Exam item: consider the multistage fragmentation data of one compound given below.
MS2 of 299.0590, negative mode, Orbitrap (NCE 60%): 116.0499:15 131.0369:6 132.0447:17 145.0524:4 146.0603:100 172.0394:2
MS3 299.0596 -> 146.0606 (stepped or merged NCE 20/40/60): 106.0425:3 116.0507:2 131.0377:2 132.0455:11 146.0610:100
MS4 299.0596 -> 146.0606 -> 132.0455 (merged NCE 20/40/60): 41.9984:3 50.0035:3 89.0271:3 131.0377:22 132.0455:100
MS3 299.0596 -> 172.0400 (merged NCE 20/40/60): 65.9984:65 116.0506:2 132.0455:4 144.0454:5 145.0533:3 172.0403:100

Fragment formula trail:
C16H12ClN2O2- -(C7H4ClNO)-> C9H8NO- -(CH2)-> C8H6NO-
C16H12ClN2O2- -(C6H6ClN)-> C10H6NO2-
What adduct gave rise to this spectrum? [M-H]-. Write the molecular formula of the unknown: C16H13ClN2O2. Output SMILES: Cc1cccc2c(CC(=O)Nc3ccc(Cl)cc3)noc12.
